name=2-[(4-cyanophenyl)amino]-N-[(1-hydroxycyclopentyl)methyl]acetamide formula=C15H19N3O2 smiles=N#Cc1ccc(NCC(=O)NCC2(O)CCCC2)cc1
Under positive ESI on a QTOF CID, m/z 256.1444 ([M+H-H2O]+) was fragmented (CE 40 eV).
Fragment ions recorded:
n, mz, Abund
1, 77.039, 33
2, 79.055, 65
3, 81.071, 207
4, 98.097, 70
5, 102.034, 42
6, 103.042, 36
7, 104.050, 88
8, 131.061, 999
9, 176.082, 28
CCS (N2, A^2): 169.4
